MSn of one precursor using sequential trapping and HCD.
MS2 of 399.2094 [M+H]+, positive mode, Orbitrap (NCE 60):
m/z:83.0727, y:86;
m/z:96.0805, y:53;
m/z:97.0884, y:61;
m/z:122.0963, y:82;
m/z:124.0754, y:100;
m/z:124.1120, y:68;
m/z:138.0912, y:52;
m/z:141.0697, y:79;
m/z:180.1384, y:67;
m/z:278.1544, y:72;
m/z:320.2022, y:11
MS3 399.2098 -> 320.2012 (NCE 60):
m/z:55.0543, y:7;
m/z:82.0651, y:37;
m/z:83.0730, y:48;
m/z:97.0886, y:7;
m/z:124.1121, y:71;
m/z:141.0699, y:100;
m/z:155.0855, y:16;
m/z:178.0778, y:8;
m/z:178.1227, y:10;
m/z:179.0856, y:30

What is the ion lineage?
C23H31N2O2S+ -(CH5NOS)-> C22H26NO+
Q: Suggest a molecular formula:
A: C23H30N2O2S
Q: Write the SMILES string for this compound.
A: C(CCc1ccc2ccccc2c1)C(=O)N1CCCC12CCCS(=O)(=NC)C2
